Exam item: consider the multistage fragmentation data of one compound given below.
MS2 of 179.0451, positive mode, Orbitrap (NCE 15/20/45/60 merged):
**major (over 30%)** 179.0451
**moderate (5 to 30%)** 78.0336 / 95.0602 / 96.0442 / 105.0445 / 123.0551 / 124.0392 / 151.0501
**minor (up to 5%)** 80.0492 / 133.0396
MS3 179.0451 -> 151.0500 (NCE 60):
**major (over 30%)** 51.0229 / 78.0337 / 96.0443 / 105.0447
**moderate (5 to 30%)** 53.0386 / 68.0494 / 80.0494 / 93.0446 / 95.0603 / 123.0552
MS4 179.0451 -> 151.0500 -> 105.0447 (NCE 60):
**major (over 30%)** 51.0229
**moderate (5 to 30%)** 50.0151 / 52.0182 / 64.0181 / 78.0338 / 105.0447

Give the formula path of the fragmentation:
C8H7N2O3+ -(CO)-> C7H7N2O2+ -(CH2O2)-> C6H5N2+
adduct	[M+H]+
formula	C8H6N2O3
smiles	c1cnc2c(c1C(=O)O)CC(=O)N2
